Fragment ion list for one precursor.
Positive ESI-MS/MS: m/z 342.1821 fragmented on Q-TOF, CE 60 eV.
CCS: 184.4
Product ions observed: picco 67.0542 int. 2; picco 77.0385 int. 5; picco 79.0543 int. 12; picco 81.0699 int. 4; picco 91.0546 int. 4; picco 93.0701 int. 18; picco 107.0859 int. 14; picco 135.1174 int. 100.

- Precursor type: [M+H]+
- Predicted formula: C19H23N3O3
- Translate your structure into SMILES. O=C(OCCn1nc2ccccn2c1=O)C12CC3CC(CC(C3)C1)C2
